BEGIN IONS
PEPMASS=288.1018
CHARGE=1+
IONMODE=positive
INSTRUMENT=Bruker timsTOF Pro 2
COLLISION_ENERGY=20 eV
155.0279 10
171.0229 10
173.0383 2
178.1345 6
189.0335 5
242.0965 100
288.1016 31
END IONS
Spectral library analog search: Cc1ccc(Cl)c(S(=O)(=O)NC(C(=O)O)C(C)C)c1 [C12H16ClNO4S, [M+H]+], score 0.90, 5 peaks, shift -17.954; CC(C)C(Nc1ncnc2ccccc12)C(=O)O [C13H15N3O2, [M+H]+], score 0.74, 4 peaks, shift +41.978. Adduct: [M+H]+. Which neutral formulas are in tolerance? C11H17N3O4S (+1.9 ppm), C16H14FNO3 (-4.3 ppm), C11H14FN3O5 (+9.7 ppm); 39 CHNOPSFCl formulas within 10 ppm. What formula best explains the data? C11H17N3O4S. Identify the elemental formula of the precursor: C11H18N3O4S+. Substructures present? carboxylic acid; sulfonamide; imidazole. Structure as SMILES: CC(C)C(NS(=O)(=O)c1cnc2n1CCC2)C(=O)O.
